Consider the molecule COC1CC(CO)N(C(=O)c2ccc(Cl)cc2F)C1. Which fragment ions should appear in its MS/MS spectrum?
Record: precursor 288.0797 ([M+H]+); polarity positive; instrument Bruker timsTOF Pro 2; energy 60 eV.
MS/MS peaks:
1) 128.9906/100 (C6H3ClF+)
2) 156.9858/54 (C7H3ClFO+)
3) 108.9843/32 (C6H2Cl+)
4) 74.0150/6 (C6H2+)
5) 93.0138/5 (C6H2F+)
6) 94.0215/4 (C6H3F+)
7) 143.0057/3
Collision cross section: 160.2
